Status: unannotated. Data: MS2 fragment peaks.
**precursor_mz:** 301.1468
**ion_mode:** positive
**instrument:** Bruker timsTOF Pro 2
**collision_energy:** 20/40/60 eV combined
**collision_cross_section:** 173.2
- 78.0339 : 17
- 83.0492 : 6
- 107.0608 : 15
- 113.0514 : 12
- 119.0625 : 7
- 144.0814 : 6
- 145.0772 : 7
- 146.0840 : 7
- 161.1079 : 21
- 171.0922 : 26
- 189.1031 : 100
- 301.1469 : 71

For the [M+H]+ case the neutral comes to 301.1468 - 1.0073 = 300.1395 Da.
10 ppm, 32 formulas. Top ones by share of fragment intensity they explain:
C13H18F2N4O2 -0.9 ppm, 82%
C14H22FN2O2P -2.6 ppm, 85%
C16H17FN4O +2.9 ppm, 94%
C13H21FN4OS -8.3 ppm, 82%
Record: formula C16H17FN4O; mass accuracy +2.9 ppm; RDBE 10; chosen by fragment support.
Peak-by-peak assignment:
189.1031 C11H13N2O+, loss of C5H5FN2
171.0922 C11H11N2+, loss of C5H7FN2O
161.1079 C10H13N2+, loss of C6H5FN2O
146.0840 C9H10N2+, loss of C7H8FN2O
113.0514 C5H6FN2+, loss of C11H12N2O
107.0608 C6H7N2+, loss of C10H11FN2O
83.0492 C5H7O+, loss of C11H11FN4
78.0339 C5H4N+, loss of C11H14FN3O
Matched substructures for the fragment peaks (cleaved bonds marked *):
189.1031 *C(=O)C1CN(c2ccccn2)CC1C
161.1079 *C1CN(c2ccccn2)CC1C
146.0840 *C1CN(c2ccccn2)CC1*
113.0514 *Nc1ccncc1F
Formula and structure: C16H17FN4O; CC1CN(c2ccccn2)CC1C(=O)Nc1ccncc1F
Some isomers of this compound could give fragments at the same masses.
